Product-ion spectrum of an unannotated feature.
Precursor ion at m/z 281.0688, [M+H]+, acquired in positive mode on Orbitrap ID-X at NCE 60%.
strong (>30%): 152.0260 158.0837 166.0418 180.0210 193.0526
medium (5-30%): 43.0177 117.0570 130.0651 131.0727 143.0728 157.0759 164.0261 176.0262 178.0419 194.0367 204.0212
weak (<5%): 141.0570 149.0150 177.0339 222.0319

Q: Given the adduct [M+H]+, what is the neutral mass? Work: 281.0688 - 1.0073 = 280.0615 Da.
Of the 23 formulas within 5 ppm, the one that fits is C13H13ClN2O3 (+0.2 ppm, RDBE 8).
Fragment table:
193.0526 C10H10ClN2+, loss of C3H4O3
166.0418 C9H9ClN+, loss of C4H5NO3
158.0837 C10H10N2+, loss of C3H4ClO3
152.0260 C8H7ClN+, loss of C5H7NO3
117.0570 C8H7N+, loss of C5H7ClNO3
Suggested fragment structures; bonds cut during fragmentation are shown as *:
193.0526 *NC(*)Cc1c[nH]c2c(Cl)cccc12
166.0418 *Cc1c[nH]c2c(Cl)cccc12
152.0260 *c1c[nH]c2c(Cl)cccc12
117.0570 *c1c[nH]c2c(*)cccc12
We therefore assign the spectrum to CC(=O)NC(Cc1c[nH]c2c(Cl)cccc12)C(=O)O, a compound of formula C13H13ClN2O3.
